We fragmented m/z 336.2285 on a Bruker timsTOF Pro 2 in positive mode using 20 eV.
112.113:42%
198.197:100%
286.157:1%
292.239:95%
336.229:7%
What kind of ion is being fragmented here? [M+H]+
Possible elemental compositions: C18H29N3O3 (+1.0 ppm), C11H26FN9O2 (+5.6 ppm), C13H27F2N7O (-9.8 ppm); 16 CHNOPSFCl formulas within 10 ppm
What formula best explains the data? C18H29N3O3
Annotate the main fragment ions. 292.239 C17H30N3O+, 198.197 C11H24N3+, 112.113 C7H14N+
Known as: 1-{4-[(1-methylpiperidin-2-yl)methyl]piperazine-1-carbonyl}cyclopent-3-ene-1-carboxylic acid
Give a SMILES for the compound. CN1CCCCC1CN1CCN(C(=O)C2(C(=O)O)CC=CC2)CC1
